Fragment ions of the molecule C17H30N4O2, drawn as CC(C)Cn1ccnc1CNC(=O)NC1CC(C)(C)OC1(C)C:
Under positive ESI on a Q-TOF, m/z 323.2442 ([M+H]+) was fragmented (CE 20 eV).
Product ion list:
ProductMz,RelativeIntensity (%)
137.1082,41
154.1347,96
180.1140,100
323.2449,98
Collision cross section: 187.9
